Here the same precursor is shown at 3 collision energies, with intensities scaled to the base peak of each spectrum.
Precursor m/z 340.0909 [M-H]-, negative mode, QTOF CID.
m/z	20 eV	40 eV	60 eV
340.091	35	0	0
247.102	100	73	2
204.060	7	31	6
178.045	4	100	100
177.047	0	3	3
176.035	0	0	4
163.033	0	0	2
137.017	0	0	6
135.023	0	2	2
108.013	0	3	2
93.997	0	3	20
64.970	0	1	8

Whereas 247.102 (C12H15N4S-) is the most intense fragment under gentle conditions, 178.045 (C8H8N3S-) prevails under harsh ones.
Formula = C13H19N5O2S2
Name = 4-{2,5-dimethylthieno[2,3-d]pyrimidin-4-yl}-N-methylpiperazine-1-sulfonamide
Smiles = CNS(=O)(=O)N1CCN(c2nc(C)nc3scc(C)c23)CC1
